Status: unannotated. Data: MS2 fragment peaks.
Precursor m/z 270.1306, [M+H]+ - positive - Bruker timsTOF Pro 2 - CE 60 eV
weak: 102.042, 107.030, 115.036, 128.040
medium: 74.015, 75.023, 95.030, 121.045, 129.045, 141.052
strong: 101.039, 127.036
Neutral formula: C14H17F2NO2
Top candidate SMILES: O=C(CCc1c(F)cccc1F)N(CCO)C1CC1
